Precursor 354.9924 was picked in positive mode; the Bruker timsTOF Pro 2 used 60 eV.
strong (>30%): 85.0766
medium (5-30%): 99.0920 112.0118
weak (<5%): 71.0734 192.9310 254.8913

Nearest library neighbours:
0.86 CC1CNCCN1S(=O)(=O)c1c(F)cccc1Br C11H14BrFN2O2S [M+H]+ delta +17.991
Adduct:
[M+H]+
Suggest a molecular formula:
C11H13BrF2N2O2S
Parent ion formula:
C11H14BrF2N2O2S+
Report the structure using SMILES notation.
CC1CN(S(=O)(=O)c2cc(Br)c(F)cc2F)CCN1
